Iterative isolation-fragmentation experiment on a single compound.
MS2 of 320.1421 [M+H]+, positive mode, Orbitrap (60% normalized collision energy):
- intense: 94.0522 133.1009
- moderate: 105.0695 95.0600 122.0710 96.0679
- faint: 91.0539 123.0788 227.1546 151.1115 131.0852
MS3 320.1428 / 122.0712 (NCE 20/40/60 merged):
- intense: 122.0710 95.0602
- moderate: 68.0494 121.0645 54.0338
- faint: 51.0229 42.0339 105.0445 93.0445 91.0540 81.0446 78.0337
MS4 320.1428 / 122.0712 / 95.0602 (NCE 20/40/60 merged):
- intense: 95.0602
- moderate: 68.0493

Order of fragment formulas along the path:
C16H22N3O2S+, minus C10H14O2S gives C6H8N3+, minus CHN gives C5H7N2+
{"formula": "C16H21N3O2S", "smiles": "Cc1cc(C)c(C)c(S(=O)(=O)N2CCc3nc[nH]c3C2)c1C", "name": "5-(2,3,5,6-TETRAMETHYLBENZENESULFONYL)-1H,4H,5H,6H,7H-IMIDAZO[4,5-C]PYRIDINE"}
